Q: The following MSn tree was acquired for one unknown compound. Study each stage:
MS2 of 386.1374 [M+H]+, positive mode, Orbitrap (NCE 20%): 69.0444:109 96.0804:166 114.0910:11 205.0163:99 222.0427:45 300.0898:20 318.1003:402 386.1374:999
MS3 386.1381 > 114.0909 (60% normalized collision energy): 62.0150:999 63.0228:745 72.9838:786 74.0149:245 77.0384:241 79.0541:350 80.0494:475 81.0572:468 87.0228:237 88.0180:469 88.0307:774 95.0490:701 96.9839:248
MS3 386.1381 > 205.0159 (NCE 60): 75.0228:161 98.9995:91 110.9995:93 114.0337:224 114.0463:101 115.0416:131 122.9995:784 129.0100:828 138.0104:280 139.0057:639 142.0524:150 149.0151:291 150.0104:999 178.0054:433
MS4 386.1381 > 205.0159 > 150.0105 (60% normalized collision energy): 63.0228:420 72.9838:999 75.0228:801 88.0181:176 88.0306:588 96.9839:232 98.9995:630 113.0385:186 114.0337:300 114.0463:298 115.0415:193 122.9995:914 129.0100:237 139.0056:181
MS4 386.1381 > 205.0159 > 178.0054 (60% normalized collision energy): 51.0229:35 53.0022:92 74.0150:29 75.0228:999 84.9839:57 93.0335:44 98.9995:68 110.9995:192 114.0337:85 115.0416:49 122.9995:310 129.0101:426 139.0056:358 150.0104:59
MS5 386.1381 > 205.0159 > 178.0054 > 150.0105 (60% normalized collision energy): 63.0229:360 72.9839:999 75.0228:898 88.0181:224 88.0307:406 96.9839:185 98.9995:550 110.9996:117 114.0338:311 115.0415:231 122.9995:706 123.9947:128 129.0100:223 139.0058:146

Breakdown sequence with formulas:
C19H21ClN5O2+ -(C13H9ClN4O)-> C6H12NO+
C19H21ClN5O2+ -(C9H15N3O)-> C10H6ClN2O+ -(C2HNO)-> C8H5ClN+
C19H21ClN5O2+ -(C9H15N3O)-> C10H6ClN2O+ -(CHN)-> C9H5ClNO+ -(CO)-> C8H5ClN+
Elemental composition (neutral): C19H20ClN5O2
Structure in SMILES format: O=C(NC1CC(Cn2ccnc2)CC1O)c1cn[nH]c1-c1ccc(Cl)cc1
